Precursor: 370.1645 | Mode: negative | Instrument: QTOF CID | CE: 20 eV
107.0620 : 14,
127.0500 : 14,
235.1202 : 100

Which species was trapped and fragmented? [M+Cl]-
Provide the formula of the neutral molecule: C16H25N5O3
Formula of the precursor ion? C16H25ClN5O3-
Key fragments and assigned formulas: 235.1202 C11H15N4O2-, 127.0500 C5H7N2O2-, 107.0620 C6H7N2-
Which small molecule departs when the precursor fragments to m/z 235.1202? C5H10ClNO
What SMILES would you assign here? Cc1cccc(NC(=O)CN(C)CC(=O)NC(=O)NC(C)(C)C)n1
